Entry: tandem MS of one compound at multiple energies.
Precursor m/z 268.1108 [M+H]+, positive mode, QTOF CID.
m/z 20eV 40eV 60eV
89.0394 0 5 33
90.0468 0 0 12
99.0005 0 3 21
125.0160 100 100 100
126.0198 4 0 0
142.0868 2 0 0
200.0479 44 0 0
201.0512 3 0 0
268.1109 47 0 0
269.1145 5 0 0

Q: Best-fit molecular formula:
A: C14H18ClNO2
Q: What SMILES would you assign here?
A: O=C(O)CN(Cc1ccccc1Cl)C1CCCC1
